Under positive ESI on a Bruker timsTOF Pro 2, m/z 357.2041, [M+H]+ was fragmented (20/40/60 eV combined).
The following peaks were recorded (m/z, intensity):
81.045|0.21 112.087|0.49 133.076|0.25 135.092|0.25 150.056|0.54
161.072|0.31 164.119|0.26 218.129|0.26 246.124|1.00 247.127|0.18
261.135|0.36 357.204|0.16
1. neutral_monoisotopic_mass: 356.1961
2. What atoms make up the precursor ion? C18H25N6O2+
3. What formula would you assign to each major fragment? 261.135 C13H17N4O2+, 246.124 C13H16N3O2+, 161.072 C9H9N2O+, 150.056 C8H8NO2+, 112.087 C5H10N3+
4. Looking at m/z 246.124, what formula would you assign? C13H16N3O2+
5. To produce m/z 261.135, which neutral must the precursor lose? C5H8N2
6. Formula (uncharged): C18H24N6O2
7. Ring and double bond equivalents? 10
8. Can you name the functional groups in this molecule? amide, lactam, imidazole, pyrazole
9. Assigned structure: Cc1c(C2C(C(=O)N(C)Cc3ncc[nH]3)CC(=O)N2C2CC2)cnn1C
